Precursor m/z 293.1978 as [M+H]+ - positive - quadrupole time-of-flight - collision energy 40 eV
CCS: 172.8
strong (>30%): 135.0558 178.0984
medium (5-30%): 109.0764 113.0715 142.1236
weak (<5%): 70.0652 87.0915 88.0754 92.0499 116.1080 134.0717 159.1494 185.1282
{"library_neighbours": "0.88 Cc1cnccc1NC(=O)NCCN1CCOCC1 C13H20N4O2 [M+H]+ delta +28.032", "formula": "C15H24N4O2", "fragments": "178.0984 C9H12N3O+; 142.1236 C8H16NO+; 135.0558 C7H7N2O+; 113.0715 C5H9N2O+; 109.0764 C6H9N2+; 92.0499 C6H6N+; 87.0915 C4H11N2+; 70.0652 C4H8N+", "smiles": "Cc1cc(NC(=O)NCCN2CCOCC2(C)C)ccn1", "name": "1-[2-(3,3-dimethylmorpholin-4-yl)ethyl]-3-(2-methylpyridin-4-yl)urea"}
